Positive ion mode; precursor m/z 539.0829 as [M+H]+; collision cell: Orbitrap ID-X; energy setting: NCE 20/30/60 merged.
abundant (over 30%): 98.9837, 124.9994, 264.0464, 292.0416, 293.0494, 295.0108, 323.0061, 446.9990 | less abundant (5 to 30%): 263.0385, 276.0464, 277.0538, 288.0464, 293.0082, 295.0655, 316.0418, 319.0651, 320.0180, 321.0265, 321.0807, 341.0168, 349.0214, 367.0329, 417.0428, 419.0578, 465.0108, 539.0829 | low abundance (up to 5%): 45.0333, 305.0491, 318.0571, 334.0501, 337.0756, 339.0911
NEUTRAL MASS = 538.0746
PRECURSOR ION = C21H24N4O7PS2+
FORMULA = C21H23N4O7PS2
RDBE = 13
CLASS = Organoheterocyclic compounds > Diazanaphthalenes > Benzodiazines
GROUPS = aniline nitrogen, phosphate, benzene ring, thiazole, pyrimidine
SMILES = CC(C)(C)S(=O)(=O)c1cc2c(Nc3ccc4scnc4c3)ncnc2cc1OCCOP(=O)(O)O
